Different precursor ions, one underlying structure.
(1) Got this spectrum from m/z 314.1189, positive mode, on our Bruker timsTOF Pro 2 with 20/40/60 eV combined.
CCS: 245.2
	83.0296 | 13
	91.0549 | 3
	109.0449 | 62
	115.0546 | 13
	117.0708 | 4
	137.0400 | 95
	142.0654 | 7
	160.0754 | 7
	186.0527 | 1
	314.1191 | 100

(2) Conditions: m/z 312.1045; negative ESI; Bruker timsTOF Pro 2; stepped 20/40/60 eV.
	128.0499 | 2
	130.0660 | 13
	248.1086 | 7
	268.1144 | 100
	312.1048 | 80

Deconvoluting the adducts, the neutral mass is 313.1116 from 314.1189 as [M+H]+, 313.1118 from 312.1045 as [M-H]-.
formula	C18H16FNO3
fragments	from the [M+H]+ precursor, 160.0754 C10H10NO+, 142.0654 C10H8N+, 137.0400 C8H6FO+, 115.0546 C9H7+, 109.0449 C7H6F+
smiles	O=C(O)c1ccc2c(c1)CCN(C(=O)c1ccc(CF)cc1)C2
